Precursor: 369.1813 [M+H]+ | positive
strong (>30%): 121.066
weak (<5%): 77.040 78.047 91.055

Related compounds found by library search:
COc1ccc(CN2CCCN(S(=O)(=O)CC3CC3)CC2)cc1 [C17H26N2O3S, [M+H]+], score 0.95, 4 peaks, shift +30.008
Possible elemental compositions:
C21H24N2O4 (+1.1 ppm), C16H25ClN6O2 (+3.5 ppm), C18H25F5O2 (-9.4 ppm); 70 CHNOPSFCl formulas within 10 ppm
Proposed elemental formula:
C21H24N2O4
Are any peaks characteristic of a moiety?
121.066 = methoxybenzyl, 91.055 = benzyl/tropylium, 77.040 = phenyl
Write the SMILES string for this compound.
COc1ccc(CN2CCCN(C(=O)c3cccc(C(=O)O)c3)CC2)cc1
Known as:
3-{4-[(4-methoxyphenyl)methyl]-1,4-diazepane-1-carbonyl}benzoic acid
Instrument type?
Bruker timsTOF Pro 2
Which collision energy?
40 eV
CCS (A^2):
187.4
